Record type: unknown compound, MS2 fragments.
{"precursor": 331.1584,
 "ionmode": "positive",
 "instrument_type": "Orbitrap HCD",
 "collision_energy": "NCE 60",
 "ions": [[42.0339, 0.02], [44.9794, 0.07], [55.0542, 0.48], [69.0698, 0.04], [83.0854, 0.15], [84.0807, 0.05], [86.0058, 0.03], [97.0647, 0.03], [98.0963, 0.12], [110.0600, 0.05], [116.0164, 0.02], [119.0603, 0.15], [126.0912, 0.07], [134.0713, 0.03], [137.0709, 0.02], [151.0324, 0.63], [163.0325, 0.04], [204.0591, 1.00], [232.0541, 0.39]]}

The [M+H]+ assignment implies a neutral mass of 331.1584 - 1.0073 = 330.1511 Da.
Within 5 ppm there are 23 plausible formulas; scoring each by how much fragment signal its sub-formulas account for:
C17H22N4OS -0.9 ppm, 100%
C11H21F3N4O4 -1.1 ppm, 70%
C14H20F2N4O3 +2.4 ppm, 65%
C10H19FN10S +3.7 ppm, 83%
C14H23FN4O2S -4.4 ppm, 59%
Evidence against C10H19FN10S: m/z 232.0541 is matched only by C11H10N3OS+ from C17H22N4OS.
Fragment-based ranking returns C17H22N4OS; error = -0.9 ppm, RDBE = 9.
Annotated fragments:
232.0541 C11H10N3OS+, loss of C6H13N
204.0591 C10H10N3S+, loss of C7H13NO
151.0324 C7H7N2S+, loss of C10H16N2O
126.0912 C7H12NO+, loss of C10H11N3S
98.0963 C6H12N+, loss of C11H11N3OS
83.0854 C6H11+, loss of C11H12N4OS
55.0542 C4H7+, loss of C13H16N4OS
Substructures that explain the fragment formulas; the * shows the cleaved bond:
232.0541 *C(=O)c1sc(Nc2cc(C)ccn2)nc1C
204.0591 *c1sc(Nc2cc(C)ccn2)nc1C
126.0912 *C(=O)N1CCC(C)CC1
98.0963 *N1CCC(C)CC1
The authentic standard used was 4-METHYL-N-[4-METHYL-5-(4-METHYLPIPERIDINE-1-CARBONYL)-1,3-THIAZOL-2-YL]PYRIDIN-2-AMINE, C17H22N4OS, SMILES Cc1ccnc(Nc2nc(C)c(C(=O)N3CCC(C)CC3)s2)c1.
